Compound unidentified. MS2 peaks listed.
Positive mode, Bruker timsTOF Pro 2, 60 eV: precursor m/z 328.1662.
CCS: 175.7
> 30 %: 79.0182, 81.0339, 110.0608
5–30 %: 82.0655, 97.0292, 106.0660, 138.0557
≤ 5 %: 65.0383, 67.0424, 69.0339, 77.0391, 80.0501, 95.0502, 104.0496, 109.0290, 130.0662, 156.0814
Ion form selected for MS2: [M+H]+. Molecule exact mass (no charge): 327.1583. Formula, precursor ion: C18H22N3O3+. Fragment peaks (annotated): 110.0608 C6H8NO+; 81.0339 C5H5O+; 79.0182 C5H3O+. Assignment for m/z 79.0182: C5H3O+. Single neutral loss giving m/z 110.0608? C12H14N2O2. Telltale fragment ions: 77.0391 = phenyl. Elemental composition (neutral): C18H21N3O3. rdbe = 10. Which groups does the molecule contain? amide, lactam, tertiary amine, benzene ring, furan. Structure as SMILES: CNC(=O)c1ccc(CN(C)C2CCN(c3ccccc3)C2=O)o1.
